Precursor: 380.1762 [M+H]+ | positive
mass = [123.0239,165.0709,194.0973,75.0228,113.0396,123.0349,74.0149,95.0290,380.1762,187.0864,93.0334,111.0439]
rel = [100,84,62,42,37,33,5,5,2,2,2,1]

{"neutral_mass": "379.1696", "formula": "C22H22FN3O2", "precursor_ion": "C22H23FN3O2+", "fragments": "194.0973 C11H13FNO+; 165.0709 C10H10FO+; 123.0239 C7H4FO+; 95.0290 C6H4F+; 75.0228 C6H3+", "rdbe": "13", "name": "droperidol", "smiles": "O=C(CCCN1CC=C(n2c(=O)[nH]c3ccccc32)CC1)c1ccc(F)cc1", "instrument": "Orbitrap ID-X, MSn scans merged into one pseudo-MS2", "collision_energy": "stepped or merged NCE 20/30/40/60"}
